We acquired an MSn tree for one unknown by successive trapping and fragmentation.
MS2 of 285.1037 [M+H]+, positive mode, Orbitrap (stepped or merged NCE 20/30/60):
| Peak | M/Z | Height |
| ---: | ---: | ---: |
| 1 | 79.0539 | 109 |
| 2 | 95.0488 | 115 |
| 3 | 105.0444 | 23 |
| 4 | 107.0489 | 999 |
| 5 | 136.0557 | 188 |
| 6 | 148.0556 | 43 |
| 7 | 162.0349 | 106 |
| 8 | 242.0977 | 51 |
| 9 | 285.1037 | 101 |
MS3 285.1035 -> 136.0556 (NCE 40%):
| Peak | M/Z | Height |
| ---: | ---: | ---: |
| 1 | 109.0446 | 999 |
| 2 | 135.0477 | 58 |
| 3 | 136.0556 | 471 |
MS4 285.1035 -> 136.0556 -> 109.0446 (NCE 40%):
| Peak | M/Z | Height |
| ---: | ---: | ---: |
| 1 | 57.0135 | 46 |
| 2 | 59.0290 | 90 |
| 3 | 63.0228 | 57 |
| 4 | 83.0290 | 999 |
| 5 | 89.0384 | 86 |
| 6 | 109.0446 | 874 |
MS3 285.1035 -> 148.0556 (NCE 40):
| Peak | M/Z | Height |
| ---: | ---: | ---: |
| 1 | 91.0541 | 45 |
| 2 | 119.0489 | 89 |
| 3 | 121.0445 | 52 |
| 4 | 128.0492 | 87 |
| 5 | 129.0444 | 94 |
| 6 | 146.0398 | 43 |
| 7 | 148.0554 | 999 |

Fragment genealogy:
C16H14FN2O2+ -(C8H7NO2)-> C8H7FN+ -(CHN)-> C7H6F+
formula: C16H13FN2O2
smiles: O=C(NCc1cccc(O)c1)c1cc2cc(F)ccc2[nH]1
